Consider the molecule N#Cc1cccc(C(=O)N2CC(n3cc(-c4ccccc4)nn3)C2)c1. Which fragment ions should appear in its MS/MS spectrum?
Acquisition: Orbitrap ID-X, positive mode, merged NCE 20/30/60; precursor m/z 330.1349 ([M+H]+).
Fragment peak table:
  (120.0447,7)
  (129.0448,3)
  (130.0288,100)
  (130.0399,19)
  (185.0708,12)
  (330.1346,53)
